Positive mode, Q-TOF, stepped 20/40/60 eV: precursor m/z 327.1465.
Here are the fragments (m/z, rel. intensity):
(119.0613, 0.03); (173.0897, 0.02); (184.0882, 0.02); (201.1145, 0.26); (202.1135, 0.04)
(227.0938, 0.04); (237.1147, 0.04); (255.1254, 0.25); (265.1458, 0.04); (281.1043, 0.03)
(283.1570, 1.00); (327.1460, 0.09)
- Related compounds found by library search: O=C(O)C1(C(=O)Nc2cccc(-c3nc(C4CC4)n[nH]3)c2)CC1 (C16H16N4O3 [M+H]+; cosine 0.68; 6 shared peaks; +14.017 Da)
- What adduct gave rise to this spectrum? [M+H]+
- Predicted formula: C17H18N4O3
- Key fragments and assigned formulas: 283.1570 C16H19N4O+, 265.1458 C16H17N4+, 255.1254 C14H15N4O+, 227.0938 C12H11N4O+, 201.1145 C11H13N4+
- What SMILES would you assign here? O=C(O)C1(C(=O)Nc2cccc(-c3nc(C4CC4)n[nH]3)c2)CCC1
